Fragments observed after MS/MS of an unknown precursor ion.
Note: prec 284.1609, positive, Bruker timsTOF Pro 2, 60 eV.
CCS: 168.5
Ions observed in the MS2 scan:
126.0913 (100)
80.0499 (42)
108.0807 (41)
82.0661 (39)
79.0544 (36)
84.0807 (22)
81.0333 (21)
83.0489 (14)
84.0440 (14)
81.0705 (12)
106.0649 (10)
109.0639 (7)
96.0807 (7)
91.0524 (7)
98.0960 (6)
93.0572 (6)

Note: [M+H]+ assumed; M = 284.1609 - 1.0073 = 283.1536 Da.
formula_candidates=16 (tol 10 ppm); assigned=C13H21N3O4; error=+1.5 ppm; rdbe=5
Fragment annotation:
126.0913 C7H12NO+, loss of C6H10N2O3
108.0807 C7H10N+, loss of C6H12N2O4
84.0807 C5H10N+, loss of C8H12N2O4; tetrahydropyridinium (piperidine type)
82.0661 C5H8N+, loss of C8H14N2O4
81.0333 C5H5O+, loss of C8H17N3O3
80.0499 C5H6N+, loss of C8H16N2O4
79.0544 C6H7+, loss of C7H15N3O4
It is 2-(1-{[(1r,3r)-3-carbamoylcyclobutyl]carbamoyl}piperidin-3-yl)acetic acid, C13H21N3O4; SMILES string NC(=O)C1CC(NC(=O)N2CCCC(CC(=O)O)C2)C1.
Record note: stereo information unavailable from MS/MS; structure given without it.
